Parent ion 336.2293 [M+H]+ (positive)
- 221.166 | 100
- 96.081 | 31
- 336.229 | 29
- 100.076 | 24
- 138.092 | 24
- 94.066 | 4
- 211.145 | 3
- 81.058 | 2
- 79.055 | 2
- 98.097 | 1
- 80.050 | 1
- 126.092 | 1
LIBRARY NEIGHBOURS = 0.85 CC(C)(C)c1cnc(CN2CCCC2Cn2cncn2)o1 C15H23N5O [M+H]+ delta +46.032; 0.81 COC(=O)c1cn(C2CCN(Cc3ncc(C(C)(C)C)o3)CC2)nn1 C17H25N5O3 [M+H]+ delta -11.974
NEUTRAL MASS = 335.2209
FORMULA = C18H29N3O3
FRAGMENTS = 221.166 C13H21N2O+, 138.092 C8H12NO+, 100.076 C5H10NO+, 96.081 C6H10N+, 94.066 C6H8N+
SMILES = O1CCN(C(=O)C2CCCCN2Cc2ncc(C(C)(C)C)o2)CC1
INSTRUMENT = Bruker timsTOF Pro 2
COLLISION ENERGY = stepped 20/40/60 eV
CCS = 186.0
